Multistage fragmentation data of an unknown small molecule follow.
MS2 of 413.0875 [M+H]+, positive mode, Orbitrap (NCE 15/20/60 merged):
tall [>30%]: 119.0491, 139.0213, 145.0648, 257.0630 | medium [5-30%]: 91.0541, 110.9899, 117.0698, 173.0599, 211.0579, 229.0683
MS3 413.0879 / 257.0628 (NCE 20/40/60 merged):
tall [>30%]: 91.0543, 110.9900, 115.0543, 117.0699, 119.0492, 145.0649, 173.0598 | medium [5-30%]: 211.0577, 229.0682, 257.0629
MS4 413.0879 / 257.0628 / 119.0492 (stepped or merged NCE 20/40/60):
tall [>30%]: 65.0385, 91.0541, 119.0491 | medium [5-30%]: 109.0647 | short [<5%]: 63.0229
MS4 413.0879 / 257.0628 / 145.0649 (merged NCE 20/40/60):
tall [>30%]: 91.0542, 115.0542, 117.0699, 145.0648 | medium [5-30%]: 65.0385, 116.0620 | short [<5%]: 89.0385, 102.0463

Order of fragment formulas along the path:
C22H21O4S2+, minus C7H8O2S gives C15H13O2S+, minus C7H6OS gives C8H7O+
C22H21O4S2+, minus C7H8O2S gives C15H13O2S+, minus C5H4OS gives C10H9O+
Formula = C22H20O4S2
Smiles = O=C(c1ccc(C)cc1)C(CC(=O)c1ccsc1)S(=O)(=O)c1ccc(C)cc1
